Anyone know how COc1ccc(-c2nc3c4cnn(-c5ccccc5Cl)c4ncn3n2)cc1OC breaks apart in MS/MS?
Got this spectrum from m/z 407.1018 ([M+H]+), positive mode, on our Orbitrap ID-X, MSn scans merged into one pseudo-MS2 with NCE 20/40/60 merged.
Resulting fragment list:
Major (above 30% of base peak) | 407.1012
Moderate (5-30%) | 391.0705 152.0702
Minor (below 5%) | 363.0753 125.0595 210.0775 271.0491
